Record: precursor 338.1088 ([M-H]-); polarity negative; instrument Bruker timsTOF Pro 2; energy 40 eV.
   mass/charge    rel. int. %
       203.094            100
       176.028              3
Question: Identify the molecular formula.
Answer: C17H17N5OS
Question: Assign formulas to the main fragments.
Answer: 176.028 C8H6N3S-
Question: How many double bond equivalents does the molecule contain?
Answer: 12
Question: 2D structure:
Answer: Cc1ncc(C(=O)Nc2nc(-c3ccccc3)ns2)c(C(C)C)n1
